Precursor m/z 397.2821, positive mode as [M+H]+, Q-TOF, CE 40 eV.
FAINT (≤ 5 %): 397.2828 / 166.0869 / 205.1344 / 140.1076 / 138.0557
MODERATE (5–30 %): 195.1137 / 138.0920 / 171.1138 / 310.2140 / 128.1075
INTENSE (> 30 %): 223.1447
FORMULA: C20H36N4O4
SMILES: CC(CNC(=O)C1(C(=O)NCC(C)N2CCOCC2)CCC1)N1CCOCC1
NAME: N'1,N1-bis[2-(morpholin-4-yl)propyl]cyclobutane-1,1-dicarboxamide
